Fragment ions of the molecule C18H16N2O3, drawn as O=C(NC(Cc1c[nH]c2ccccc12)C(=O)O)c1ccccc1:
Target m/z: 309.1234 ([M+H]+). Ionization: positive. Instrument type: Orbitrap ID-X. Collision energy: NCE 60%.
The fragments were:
strong (>30%): 105.033 [C7H5O+]
medium (5-30%): 159.092 [C10H11N2+] 132.081 [C9H10N+] 130.065 [C9H8N+] 95.049 77.038 [C6H5+]
weak (<5%): 170.060 [C11H8NO+] 142.065 [C10H8N+] 118.065 [C8H8N+] 115.054 [C9H7+] 53.038
